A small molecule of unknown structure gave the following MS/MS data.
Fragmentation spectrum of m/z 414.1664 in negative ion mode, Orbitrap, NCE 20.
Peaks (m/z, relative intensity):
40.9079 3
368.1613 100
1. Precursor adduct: [M+HCOO]-
2. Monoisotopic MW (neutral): 369.1689
3. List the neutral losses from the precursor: CH2O2 (formic acid from the adduct) to 368.1613
4. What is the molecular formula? C20H23N3O4
5. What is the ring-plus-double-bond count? 11
6. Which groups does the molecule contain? amide, methoxy, benzene ring, imidazole
7. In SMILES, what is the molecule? COc1cc(C)c(C(C)NC(=O)c2ccc3[nH]c(=O)n(C)c3c2)cc1OC
8. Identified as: N-[1-(4,5-dimethoxy-2-methylphenyl)ethyl]-3-methyl-2-oxo-2,3-dihydro-1H-1,3-benzodiazole-5-carboxamide
